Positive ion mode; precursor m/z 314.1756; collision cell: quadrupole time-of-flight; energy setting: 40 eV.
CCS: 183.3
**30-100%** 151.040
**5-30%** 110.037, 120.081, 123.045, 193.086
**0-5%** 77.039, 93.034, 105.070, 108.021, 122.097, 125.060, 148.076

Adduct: [M+H]+
Neutral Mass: 313.1678
Diagnostic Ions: 77.039 = phenyl
Formula: C19H23NO3
Groups: amide; methoxy; benzene ring
Smiles: O(CCC)c1ccc(C(=O)Nc2ccc(C)cc2C)cc1OC
